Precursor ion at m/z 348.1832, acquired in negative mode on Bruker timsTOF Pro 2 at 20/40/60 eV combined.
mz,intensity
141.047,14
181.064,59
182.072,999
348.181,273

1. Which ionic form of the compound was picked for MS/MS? [M-H]-
2. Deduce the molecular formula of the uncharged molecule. C20H23N5O
3. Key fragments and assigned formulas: 182.072 C11H8N3-
4. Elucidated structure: COCCn1nc(C)c(CNc2c(C#N)cnc3c(C)cccc23)c1C
